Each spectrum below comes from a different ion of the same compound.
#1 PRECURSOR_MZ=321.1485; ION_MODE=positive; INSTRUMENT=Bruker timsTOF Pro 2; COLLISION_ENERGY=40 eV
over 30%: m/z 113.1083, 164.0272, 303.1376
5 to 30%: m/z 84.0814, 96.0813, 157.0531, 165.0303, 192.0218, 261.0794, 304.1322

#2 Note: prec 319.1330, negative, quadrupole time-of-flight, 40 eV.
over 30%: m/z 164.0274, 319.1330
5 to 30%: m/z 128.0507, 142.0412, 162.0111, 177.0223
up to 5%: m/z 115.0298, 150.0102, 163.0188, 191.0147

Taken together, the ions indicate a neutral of 320.1412 from 321.1485 as [M+H]+; 320.1403 from 319.1330 as [M-H]-.
1. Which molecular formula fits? C16H21ClN4O
2. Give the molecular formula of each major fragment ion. from the [M+H]+ precursor, 303.1376 C16H20ClN4+, 261.0794 C14H14ClN2O+, 192.0218 C10H7ClNO+, 164.0272 C9H7ClN+, 113.1083 C6H13N2+
3. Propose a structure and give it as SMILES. CN1CCN(C(=O)Cc2c[nH]c3cc(Cl)ccc23)C(CN)C1
